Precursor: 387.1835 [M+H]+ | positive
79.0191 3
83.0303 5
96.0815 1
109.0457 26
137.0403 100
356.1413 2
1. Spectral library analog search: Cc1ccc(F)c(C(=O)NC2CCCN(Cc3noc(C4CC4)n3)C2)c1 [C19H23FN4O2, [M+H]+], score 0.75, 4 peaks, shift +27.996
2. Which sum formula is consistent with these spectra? C20H23FN4O3
3. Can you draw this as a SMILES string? N1(C(=O)c2cc(C)ccc2F)CCC2(CC1)Cn1nc(C(=O)NC)cc1CO2
4. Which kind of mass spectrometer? Bruker timsTOF Pro 2
5. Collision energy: 60 eV
6. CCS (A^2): 201.4
